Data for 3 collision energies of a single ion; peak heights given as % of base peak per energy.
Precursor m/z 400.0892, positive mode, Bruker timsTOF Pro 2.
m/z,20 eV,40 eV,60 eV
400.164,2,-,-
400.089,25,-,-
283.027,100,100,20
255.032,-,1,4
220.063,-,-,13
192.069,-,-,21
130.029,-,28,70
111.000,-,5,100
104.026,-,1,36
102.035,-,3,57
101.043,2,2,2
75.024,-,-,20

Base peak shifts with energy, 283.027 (C15H8ClN2O2+) first, then 111.000 (C6H4Cl+) at the top of the ramp.
{"adduct": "[M+H]+", "fragments": "283.027 C15H8ClN2O2+; 192.069 C13H8N2+; 130.029 C8H4NO+; 111.000 C6H4Cl+; 102.035 C7H4N+; 75.024 C6H3+", "formula": "C20H18ClN3O2S", "name": "2-[3-(3-chlorophenyl)-1,2,4-oxadiazol-5-yl]-N-(thian-4-yl)benzamide", "smiles": "O=C(NC1CCSCC1)c1ccccc1-c1nc(-c2cccc(Cl)c2)no1"}
